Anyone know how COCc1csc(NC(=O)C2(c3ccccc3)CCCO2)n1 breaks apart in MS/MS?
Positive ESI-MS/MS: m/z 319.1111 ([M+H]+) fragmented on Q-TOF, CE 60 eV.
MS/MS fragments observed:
77.039 : 41 "C6H5+"; 105.034 : 100 "C7H5O+"; 147.081 : 11 "C10H11O+"
